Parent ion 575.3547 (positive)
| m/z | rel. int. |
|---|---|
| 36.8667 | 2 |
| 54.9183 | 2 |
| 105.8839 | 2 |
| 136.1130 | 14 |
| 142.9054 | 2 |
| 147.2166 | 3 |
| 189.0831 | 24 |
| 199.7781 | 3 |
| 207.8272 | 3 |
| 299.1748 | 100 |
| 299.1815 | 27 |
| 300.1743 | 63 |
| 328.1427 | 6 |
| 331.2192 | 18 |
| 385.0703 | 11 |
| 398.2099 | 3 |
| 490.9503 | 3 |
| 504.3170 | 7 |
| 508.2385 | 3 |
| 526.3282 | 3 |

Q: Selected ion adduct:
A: [2M+Na]+
Q: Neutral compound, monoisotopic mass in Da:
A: 276.1838
Q: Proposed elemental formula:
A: C16H24N2O2
Q: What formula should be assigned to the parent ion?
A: C32H48N4NaO4+
Q: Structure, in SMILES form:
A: CCc1ccc(CNC(=O)NC2CCC(CO)C2)cc1
Q: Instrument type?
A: Bruker timsTOF Pro 2
Q: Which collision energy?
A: 40 eV
Q: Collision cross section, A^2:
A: 237.5
